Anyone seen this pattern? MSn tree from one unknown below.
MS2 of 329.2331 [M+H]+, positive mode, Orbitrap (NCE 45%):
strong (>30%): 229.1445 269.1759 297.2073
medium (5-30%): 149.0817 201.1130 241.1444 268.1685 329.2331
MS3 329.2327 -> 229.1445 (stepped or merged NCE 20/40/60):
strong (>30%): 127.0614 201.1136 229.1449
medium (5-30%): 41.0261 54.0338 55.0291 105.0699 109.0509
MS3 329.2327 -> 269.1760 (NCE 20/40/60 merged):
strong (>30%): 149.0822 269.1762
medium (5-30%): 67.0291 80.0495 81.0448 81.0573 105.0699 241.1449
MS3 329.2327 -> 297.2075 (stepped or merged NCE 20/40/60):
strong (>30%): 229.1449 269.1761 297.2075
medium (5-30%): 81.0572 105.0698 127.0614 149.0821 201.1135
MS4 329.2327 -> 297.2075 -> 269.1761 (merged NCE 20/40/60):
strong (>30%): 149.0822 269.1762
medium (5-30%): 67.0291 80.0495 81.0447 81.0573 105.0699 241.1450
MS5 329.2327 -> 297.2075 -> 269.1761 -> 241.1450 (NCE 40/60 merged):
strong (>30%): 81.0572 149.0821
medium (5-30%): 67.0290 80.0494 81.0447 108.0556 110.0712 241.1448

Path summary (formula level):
C19H29N4O+ -(C6H12O)-> C13H17N4+
C19H29N4O+ -(C3H8O)-> C16H21N4+
C19H29N4O+ -(CH4O)-> C18H25N4+ -(C2H4)-> C16H21N4+ -(C2H4)-> C14H17N4+
formula	C19H28N4O
smiles	CCn1c(Cc2ccccc2C)nnc1N1CCCC(C)(OC)C1
